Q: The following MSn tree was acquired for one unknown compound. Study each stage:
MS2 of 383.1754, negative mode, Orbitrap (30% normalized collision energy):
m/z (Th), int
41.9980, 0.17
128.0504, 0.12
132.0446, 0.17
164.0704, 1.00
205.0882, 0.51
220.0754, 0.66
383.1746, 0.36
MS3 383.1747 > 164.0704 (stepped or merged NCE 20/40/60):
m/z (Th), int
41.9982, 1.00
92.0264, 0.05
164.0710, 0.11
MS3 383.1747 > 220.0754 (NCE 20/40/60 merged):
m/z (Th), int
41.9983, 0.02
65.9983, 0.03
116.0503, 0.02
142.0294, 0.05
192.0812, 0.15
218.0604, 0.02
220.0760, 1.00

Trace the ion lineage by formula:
C25H23N2O2- -(C10H13NO)-> C15H10NO-
{"adduct": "[M-H]-", "formula": "C25H24N2O2", "smiles": "CCOc1ccc(C(=O)NCC(c2ccccc2)c2c[nH]c3ccccc23)cc1"}
